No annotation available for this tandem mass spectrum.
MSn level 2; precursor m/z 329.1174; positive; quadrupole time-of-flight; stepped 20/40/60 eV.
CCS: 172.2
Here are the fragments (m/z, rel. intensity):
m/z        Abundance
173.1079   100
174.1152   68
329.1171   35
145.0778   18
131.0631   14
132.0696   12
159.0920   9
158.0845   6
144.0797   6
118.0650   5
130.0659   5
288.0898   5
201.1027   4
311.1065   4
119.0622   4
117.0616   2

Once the [M+H]+ adduct is accounted for, M = 329.1174 - 1.0073 = 328.1101 Da.
Formula: C17H17ClN4O, +3.2 ppm, RDBE 11 (one of 67 candidates at 10 ppm).
Candidate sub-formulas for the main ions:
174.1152 C11H14N2+, loss of C6H4ClN2O
173.1079 C11H13N2+, loss of C6H5ClN2O
159.0920 C10H11N2+, loss of C7H7ClN2O
158.0845 C10H10N2+, loss of C7H8ClN2O
144.0797 C10H10N+, loss of C7H8ClN3O
Parts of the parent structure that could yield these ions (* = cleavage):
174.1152 *N1CCN(C2CC2)c2ccccc21
173.1079 *N1CCN(C2CC2)c2ccccc21
144.0797 *CN(c1ccccc1*)C1CC1
Confirmed: Cc1ncc(Cl)c(C(=O)N2CCN(C3CC3)c3ccccc32)n1 (C17H17ClN4O).
